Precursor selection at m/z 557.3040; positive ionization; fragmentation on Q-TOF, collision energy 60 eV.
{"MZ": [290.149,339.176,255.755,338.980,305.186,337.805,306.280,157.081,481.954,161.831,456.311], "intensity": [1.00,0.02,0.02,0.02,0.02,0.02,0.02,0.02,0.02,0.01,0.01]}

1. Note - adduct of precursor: [2M+Na]+
2. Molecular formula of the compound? C13H21N3O3
